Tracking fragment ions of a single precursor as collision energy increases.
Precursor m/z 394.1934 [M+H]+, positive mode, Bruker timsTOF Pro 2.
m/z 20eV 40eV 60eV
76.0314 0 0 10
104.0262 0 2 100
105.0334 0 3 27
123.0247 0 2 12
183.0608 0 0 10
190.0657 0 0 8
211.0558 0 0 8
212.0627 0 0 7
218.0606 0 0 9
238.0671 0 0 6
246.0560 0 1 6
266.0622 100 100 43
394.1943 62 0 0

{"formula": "C23H24FN3O2", "smiles": "CC(N)C1CCCN(C(=O)c2ccccc2-c2ncc(-c3ccccc3F)o2)C1"}
